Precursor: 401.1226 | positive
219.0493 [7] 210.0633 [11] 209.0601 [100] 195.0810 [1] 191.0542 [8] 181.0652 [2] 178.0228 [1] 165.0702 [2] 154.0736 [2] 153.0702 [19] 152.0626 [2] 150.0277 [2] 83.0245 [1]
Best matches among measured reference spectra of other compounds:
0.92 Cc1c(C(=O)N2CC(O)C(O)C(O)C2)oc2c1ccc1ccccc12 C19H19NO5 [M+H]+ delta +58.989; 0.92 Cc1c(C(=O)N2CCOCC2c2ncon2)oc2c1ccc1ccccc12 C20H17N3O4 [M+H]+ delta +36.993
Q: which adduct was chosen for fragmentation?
[M+H]+
Anyone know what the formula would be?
C20H15F3N4O2
How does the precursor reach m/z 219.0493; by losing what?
C13H10O
Predicted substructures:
amide, benzene ring, furan, trifluoromethyl
What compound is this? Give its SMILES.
Cc1c(C(=O)N2CCn3c(nnc3C(F)(F)F)C2)oc2c1ccc1ccccc12
Instrument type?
Bruker timsTOF Pro 2
Which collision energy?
40 eV
CCS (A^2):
193.5
